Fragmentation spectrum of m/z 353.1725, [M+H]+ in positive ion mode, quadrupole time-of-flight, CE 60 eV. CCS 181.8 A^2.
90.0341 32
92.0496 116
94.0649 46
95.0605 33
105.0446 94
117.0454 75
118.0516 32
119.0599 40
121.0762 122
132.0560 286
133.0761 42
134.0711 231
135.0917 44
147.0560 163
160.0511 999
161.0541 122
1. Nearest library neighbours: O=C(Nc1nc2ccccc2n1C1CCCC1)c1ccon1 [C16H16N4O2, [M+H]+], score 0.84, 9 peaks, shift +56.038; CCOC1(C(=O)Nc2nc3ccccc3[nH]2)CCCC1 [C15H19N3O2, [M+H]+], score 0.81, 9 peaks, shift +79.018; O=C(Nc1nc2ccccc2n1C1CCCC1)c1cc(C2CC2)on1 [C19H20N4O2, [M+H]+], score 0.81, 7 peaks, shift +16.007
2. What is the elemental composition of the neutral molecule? C18H20N6O2
3. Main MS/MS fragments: 160.0511 C8H6N3O+, 147.0560 C8H7N2O+, 134.0711 C7H8N3+, 132.0560 C7H6N3+, 121.0762 C7H9N2+
4. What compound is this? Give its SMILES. CN1C(=O)CCC(C(=O)Nc2nc3ccccc3[nH]2)C1c1ccnn1C
